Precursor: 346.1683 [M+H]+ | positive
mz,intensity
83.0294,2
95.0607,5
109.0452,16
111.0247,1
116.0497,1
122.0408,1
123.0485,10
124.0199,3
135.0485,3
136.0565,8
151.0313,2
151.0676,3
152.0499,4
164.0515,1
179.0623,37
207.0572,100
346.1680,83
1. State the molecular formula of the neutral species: C17H20FN5O2
2. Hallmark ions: 109.0452 = fluorobenzyl
3. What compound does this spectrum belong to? 2-fluoro-N-[3-(1-methyl-1H-pyrazol-4-yl)propyl]-5-(2-oxoimidazolidin-1-yl)benzamide
4. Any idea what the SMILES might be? Cn1cc(CCCNC(=O)c2cc(N3CCNC3=O)ccc2F)cn1
5. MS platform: Bruker timsTOF Pro 2
6. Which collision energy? stepped 20/40/60 eV
7. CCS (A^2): 170.1
